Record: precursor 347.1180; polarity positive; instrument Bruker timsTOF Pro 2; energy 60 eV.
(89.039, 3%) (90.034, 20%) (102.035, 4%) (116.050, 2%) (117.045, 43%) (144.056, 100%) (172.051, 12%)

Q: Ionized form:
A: [M+H]+
Q: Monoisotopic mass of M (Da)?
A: 346.1100
Q: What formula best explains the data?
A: C16H18N4O3S
Q: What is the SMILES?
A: CCOC(=O)C1CSCCN1C(=O)c1cccc(-c2ncn[nH]2)c1
